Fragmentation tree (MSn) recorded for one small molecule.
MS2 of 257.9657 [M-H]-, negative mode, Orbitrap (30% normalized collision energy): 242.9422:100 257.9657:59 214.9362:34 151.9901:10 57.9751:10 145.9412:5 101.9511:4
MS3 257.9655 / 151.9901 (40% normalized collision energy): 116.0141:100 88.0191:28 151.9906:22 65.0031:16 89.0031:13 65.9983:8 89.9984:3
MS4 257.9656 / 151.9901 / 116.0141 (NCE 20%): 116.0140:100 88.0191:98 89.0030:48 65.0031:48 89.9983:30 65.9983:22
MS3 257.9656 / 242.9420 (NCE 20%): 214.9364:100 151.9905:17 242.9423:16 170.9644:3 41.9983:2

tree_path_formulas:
C9H6Cl2N3S-, minus CH3 gives C8H3Cl2N3S-
Suggest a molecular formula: C9H7Cl2N3S. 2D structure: CSc1n[nH]c(-c2ccc(Cl)cc2Cl)n1.
